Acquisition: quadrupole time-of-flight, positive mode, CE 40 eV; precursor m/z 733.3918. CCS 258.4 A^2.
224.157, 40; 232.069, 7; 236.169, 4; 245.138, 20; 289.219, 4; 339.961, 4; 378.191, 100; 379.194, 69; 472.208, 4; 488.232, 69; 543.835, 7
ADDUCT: [2M+Na]+
NEUTRAL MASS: 355.2008
FORMULA: C19H25N5O2
FRAGMENTS: 245.138 C11H18N4NaO+
SMILES: COCc1n[nH]c(C2CN(C(=O)c3[nH]ccc3C3CC3)CC2C2CC2)n1
